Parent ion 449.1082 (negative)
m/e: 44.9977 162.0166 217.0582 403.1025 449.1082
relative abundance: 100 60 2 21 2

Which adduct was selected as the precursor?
[M+HCOO]-
Formula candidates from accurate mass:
C15H21ClN4O7 (+0.3 ppm), C19H15F3N4O3 (+0.9 ppm), C12H23F2N4O5PS (+1.3 ppm), C16H22ClFN4O3S (+3.7 ppm); 102 CHNOPSFCl formulas within 5 ppm
Formula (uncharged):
C19H15F3N4O3
Formula, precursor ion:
C20H16F3N4O5-
What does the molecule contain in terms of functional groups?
amide; benzene ring; pyridine; pyrimidine; trifluoromethyl
Structure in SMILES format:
O=C(Cn1cnc2ccccc2c1=O)N1CC(Oc2ccnc(C(F)(F)F)c2)C1
Which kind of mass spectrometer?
Orbitrap ID-X
CE:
merged NCE 15/20/60
